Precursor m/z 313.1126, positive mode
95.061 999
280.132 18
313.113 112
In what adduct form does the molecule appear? [M+H]+. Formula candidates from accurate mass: C11H19F2N2O4P (+0.9 ppm), C16H16N4OS (+2.7 ppm), C12H21FO6S (+3.3 ppm), C10H19Cl2FN6 (+6.7 ppm); 50 CHNOPSFCl formulas within 10 ppm. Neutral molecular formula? C16H16N4OS. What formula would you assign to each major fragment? 95.061 C5H7N2+. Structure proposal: Cc1c(-c2ccccc2)[nH]c(SCc2nccn2C)nc1=O. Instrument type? Bruker timsTOF Pro 2. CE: stepped 20/40/60 eV. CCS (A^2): 169.5.
